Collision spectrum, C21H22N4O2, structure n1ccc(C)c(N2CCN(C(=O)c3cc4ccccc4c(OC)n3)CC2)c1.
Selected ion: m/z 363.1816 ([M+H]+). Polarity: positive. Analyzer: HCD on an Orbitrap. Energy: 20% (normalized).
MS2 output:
peak 176.0707 / 18
peak 180.1021 / 7
peak 186.0551 / 2
peak 204.0656 / 84
peak 229.0973 / 15
peak 320.1394 / 4
peak 363.1810 / 100
